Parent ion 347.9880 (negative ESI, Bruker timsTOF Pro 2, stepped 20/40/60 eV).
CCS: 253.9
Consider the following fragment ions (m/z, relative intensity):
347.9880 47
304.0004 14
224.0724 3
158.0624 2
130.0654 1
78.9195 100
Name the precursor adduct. [M-H]-
Candidate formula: C15H12BrNO4
Key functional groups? carboxylic acid; amide; benzene ring; furan; aryl bromide
Elucidated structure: O=C(O)C1Cc2ccccc2CN1C(=O)c1coc(Br)c1
